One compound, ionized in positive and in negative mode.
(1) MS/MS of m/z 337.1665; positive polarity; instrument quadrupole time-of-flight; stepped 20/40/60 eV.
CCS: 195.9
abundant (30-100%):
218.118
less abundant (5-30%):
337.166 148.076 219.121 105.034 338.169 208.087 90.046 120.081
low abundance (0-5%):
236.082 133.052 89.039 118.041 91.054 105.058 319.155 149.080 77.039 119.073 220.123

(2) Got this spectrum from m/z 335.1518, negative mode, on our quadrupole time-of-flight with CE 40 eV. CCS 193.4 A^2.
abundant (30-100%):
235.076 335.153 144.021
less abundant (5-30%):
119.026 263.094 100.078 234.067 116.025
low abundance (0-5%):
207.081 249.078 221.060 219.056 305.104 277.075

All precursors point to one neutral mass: 336.1592 from 337.1665 as [M+H]+, 336.1591 from 335.1518 as [M-H]-.
{"formula": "C19H20N4O2", "fragments": "from the [M-H]- precursor, 263.094 C15H11N4O-, 234.067 C14H8N3O-, 144.021 C7H2N3O-, 119.026 C6H3N2O-, 100.078 C5H10NO-", "smiles": "CC(C)C(=O)N(C)Cc1ccc(C(=O)Nc2ccc(C#N)cn2)cc1"}
